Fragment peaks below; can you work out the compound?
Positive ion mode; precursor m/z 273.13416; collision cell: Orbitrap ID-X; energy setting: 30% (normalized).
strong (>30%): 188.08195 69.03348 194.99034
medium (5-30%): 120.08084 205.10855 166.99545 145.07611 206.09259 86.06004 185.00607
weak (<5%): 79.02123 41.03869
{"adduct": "[M+H]+", "formula": "C14H16N4O2", "smiles": "O=C(NC(Cc1ccccc1)c1n[nH]c(=O)[nH]1)C1CC1"}
